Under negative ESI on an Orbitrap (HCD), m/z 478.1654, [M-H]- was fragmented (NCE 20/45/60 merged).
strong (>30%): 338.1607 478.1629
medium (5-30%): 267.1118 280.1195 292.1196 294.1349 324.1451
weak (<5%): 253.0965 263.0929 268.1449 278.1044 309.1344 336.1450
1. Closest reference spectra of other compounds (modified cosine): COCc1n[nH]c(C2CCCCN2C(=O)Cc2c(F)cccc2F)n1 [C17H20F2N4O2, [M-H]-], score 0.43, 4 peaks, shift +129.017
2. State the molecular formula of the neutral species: C25H26ClN5O3
3. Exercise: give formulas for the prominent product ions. 338.1607 C18H20N5O2-, 324.1451 C17H18N5O2-, 292.1196 C16H14N5O-
4. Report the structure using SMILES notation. Cc1cc(N2CCOCC2)cc2[nH]c(-c3c(NCC(O)c4cccc(Cl)c4)cc[nH]c3=O)nc12
